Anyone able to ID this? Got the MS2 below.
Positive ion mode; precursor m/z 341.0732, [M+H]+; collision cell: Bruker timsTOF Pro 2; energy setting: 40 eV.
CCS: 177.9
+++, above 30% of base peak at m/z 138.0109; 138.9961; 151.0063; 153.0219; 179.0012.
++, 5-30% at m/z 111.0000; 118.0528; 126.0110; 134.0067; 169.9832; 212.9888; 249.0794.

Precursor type [M+H]+; M(neutral) = 341.0732 - 1.0073 = 340.0659 Da.
Candidates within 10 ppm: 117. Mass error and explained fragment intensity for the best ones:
C11H18FN2O5PS +0.3 ppm, 100%
C11H10F2N8OS -2.1 ppm, 100%
C12H11F2N6O2P +3.0 ppm, 100%
C15H17ClN2O3S +3.2 ppm, 100%
The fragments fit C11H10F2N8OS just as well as C15H17ClN2O3S, but the true formula is C15H17ClN2O3S (+3.2 ppm, RDBE 8).
Which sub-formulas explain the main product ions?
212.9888 C8H6ClN2OS+, loss of C7H12O2
179.0012 C8H4ClN2O+, loss of C7H14O2S
153.0219 C7H6ClN2+, loss of C8H12O3S
151.0063 C7H4ClN2+, loss of C8H14O3S
138.9961 C5H3N2OS+, loss of C10H15ClO2
118.0528 C7H6N2+, loss of C8H12ClO3S
111.0000 C6H4Cl+, loss of C9H14N2O3S
Pieces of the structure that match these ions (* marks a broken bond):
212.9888 *Sc1nnc(-c2ccccc2Cl)o1
179.0012 *c1nnc(-c2ccccc2Cl)o1
111.0000 *c1ccccc1Cl
Annotated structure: methyl 2-{[5-(2-chlorophenyl)-1,3,4-oxadiazol-2-yl]sulfanyl}hexanoate (C15H17ClN2O3S), CCCCC(Sc1nnc(-c2ccccc2Cl)o1)C(=O)OC
